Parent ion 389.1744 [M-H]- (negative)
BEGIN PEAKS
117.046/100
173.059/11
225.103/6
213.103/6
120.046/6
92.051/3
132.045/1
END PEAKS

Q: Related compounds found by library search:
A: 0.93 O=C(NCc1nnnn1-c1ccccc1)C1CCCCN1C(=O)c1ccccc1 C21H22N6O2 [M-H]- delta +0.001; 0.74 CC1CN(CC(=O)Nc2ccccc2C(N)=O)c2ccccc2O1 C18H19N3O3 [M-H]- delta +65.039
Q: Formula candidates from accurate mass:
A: C10H25ClF2N10O2 (-0.5 ppm), C21H22N6O2 (+3.2 ppm), C13H32ClN4O5P (+4.6 ppm), C12H25F3N6O5 (-5.6 ppm); 104 CHNOPSFCl formulas within 10 ppm
Q: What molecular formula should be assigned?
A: C21H22N6O2
Q: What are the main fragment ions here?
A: 225.103 C14H13N2O-; 213.103 C13H13N2O-; 120.046 C7H6NO-
Q: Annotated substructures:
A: amide, benzene ring, pyrrolidine
Q: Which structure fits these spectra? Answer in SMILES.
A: O=C(NCc1nnnn1-c1ccccc1)C1(C)CCCN1C(=O)c1ccccc1
Q: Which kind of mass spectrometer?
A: Bruker timsTOF Pro 2
Q: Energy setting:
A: 40 eV
Q: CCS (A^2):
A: 189.8
